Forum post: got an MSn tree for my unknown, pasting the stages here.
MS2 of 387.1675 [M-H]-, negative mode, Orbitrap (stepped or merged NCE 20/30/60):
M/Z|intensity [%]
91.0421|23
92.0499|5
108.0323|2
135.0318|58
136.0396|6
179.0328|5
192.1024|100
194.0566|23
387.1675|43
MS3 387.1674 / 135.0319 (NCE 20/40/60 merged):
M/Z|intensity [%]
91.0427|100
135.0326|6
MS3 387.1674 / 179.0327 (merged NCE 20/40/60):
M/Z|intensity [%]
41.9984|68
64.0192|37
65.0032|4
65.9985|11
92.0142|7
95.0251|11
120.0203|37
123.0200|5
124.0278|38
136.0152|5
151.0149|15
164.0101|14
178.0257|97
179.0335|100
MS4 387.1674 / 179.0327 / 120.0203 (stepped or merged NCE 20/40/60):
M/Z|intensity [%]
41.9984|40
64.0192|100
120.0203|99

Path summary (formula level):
C19H23N4O5-, minus C12H18NO2 gives C7H5N3O3-, minus C2H3O2 gives C5H2N3O-
Q: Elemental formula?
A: C19H24N4O5
Q: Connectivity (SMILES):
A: c1(NC(=O)CNC(=O)c2cn(C)nc2OC)ccc(C(=O)OCCCC)cc1
